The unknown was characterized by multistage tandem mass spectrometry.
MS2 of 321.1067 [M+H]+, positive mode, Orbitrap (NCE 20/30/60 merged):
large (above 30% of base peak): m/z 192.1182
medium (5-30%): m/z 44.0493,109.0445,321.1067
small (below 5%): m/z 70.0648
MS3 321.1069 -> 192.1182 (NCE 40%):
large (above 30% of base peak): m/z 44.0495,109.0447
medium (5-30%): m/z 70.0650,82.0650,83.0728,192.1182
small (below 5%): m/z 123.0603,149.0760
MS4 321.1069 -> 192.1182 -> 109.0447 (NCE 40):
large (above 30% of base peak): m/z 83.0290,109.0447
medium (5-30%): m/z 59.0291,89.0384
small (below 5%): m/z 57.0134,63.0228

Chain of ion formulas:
C16H18FN2O2S+ -(C4H3NO2S)-> C12H15FN+ -(C5H9N)-> C7H6F+
- Elemental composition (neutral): C16H17FN2O2S
- Translate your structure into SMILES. O=C(O)c1csc(CN2CCCC2Cc2ccc(F)cc2)n1
